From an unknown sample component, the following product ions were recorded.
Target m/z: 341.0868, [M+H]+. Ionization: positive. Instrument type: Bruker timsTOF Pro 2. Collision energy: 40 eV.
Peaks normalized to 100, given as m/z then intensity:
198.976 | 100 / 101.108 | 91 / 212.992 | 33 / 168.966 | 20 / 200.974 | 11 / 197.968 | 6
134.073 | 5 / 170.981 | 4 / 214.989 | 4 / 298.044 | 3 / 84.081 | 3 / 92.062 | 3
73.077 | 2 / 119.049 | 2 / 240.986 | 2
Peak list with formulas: 212.992 C9H10BrO+, 198.976 C8H8BrO+, 197.968 C8H7BrO+, 168.966 C7H6Br+, 101.108 C5H13N2+
What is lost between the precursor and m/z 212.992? C6H12N2O
Predicted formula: C15H21BrN2O2
Which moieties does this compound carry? amide; methoxy; secondary amine; benzene ring; aryl bromide
Inferred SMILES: COc1ccc(Br)cc1CCC(=O)N1CCCNCC1
